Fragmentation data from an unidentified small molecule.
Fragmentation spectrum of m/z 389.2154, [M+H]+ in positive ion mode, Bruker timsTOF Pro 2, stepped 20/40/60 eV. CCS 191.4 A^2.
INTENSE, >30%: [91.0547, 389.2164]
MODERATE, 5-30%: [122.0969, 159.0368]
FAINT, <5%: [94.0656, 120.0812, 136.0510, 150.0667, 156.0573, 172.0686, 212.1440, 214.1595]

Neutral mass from [M+H]+: 389.2154 - 1.0073 = 388.2081 Da.
Mass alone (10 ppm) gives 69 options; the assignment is C21H26F2N4O, error +1.7 ppm, RDBE 10.
Fragment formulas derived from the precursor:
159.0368 C6H5F2N2O+, loss of C15H22N2
122.0969 C8H12N+, loss of C13H15F2N3O
91.0547 C7H7+, loss of C14H20F2N4O; benzyl/tropylium
Formula C21H26F2N4O - structure Cn1cc(C(=O)NCC2CN(Cc3ccccc3)CC23CCC3)c(C(F)F)n1.
